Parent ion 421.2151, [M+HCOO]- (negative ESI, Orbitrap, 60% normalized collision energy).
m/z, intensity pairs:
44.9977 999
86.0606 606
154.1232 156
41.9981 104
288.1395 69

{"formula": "C21H29FN2O3", "rdbe": "8", "smiles": "CC(C)C(=O)N1CCC(C(=O)NC2(c3ccc(F)cc3)CCOCC2)CC1"}
